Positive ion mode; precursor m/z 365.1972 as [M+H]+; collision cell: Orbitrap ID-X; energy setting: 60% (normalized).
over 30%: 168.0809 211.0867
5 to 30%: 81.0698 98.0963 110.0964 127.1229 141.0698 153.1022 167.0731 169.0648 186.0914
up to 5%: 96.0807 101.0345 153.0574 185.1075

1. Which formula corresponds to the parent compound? C21H24N4O2
2. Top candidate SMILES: N(C(=O)N1CC(=O)NC2CCCCC21)c1ccc(-c2ccccc2)c(C)n1
